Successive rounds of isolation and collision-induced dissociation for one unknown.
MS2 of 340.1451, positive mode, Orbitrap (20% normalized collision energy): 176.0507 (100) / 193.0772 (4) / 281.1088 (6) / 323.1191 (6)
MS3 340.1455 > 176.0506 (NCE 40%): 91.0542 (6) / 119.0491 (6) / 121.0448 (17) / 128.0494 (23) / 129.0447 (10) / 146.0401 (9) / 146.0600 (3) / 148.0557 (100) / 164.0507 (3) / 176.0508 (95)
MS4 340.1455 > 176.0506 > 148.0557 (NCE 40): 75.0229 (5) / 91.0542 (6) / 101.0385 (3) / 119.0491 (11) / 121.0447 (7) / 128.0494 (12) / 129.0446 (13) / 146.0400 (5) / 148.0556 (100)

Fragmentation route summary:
C19H19FN3O2+ -(C9H12N2O)-> C10H7FNO+ -(CO)-> C9H7FN+
ADDUCT	[M+H]+
FORMULA	C19H18FN3O2
SMILES	Cn1cc(C(=O)NC(CC(N)=O)c2ccccc2)c2cc(F)ccc21
